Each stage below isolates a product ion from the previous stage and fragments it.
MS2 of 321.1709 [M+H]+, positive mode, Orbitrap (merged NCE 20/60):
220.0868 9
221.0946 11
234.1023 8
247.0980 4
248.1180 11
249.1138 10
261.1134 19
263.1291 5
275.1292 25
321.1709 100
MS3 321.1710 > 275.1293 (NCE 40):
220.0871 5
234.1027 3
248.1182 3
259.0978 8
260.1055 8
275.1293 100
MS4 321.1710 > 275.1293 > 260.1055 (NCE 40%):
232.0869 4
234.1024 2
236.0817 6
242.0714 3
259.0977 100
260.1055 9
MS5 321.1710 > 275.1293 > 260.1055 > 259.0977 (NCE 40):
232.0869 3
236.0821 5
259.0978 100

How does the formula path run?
C19H21N4O+ -(C2H6O)-> C17H15N4+ -(CH3)-> C16H12N4+ -(H)-> C16H11N4+
Elemental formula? C19H20N4O. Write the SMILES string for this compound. CNc1ccc(-c2nc(N3CCOCC3)cc3ccccc23)cn1.
